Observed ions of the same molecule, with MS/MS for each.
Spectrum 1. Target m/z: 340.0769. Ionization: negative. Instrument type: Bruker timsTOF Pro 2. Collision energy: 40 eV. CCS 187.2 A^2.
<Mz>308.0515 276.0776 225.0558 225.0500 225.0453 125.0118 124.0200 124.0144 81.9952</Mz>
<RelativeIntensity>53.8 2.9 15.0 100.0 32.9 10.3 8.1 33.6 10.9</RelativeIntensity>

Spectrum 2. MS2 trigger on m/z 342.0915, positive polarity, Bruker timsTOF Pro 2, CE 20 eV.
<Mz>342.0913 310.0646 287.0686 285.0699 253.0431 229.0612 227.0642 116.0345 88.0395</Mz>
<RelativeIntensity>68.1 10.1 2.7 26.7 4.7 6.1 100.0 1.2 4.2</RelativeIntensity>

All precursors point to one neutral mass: 341.0842 from 340.0769 as [M-H]-; 341.0842 from 342.0915 as [M+H]+.
Q: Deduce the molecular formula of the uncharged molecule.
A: C17H15N3O3S
Q: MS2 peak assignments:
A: from the [M+H]+ precursor, 310.0646 C16H12N3O2S+, 253.0431 C14H9N2OS+, 227.0642 C13H11N2S+, 88.0395 C3H6NO2+
Q: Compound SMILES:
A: COC(=O)NCC(=O)Nc1nc(-c2ccc3ccccc3c2)cs1
